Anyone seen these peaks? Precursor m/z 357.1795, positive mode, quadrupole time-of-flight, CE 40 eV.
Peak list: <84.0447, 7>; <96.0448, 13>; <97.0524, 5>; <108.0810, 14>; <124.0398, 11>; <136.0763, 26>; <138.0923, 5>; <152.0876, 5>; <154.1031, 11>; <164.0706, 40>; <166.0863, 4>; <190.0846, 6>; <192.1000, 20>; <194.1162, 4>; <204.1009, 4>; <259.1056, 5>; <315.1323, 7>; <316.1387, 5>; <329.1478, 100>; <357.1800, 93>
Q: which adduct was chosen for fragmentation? [M+H]+
Formula, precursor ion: C18H24F3N2O2+
For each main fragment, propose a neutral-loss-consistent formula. 329.1478 C16H20F3N2O2+, 192.1000 C9H13F3N+, 164.0706 C9H10NO2+, 154.1031 C9H13FN+, 124.0398 C6H6NO2+, 108.0810 C7H10N+, 96.0448 C5H6NO+, 84.0447 C4H6NO+
Losses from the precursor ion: C2H4 (ethylene) to 329.1478
Q: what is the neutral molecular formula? C18H23F3N2O2
Degree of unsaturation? 7
functional_groups: amide, piperidine, trifluoromethyl
Elucidated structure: Cc1nc(CC2CC2)oc1C(=O)N1CCC(C(F)(F)F)C2(CCC2)C1
What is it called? 6-[2-(cyclopropylmethyl)-4-methyl-1,3-oxazole-5-carbonyl]-9-(trifluoromethyl)-6-azaspiro[3.5]nonane
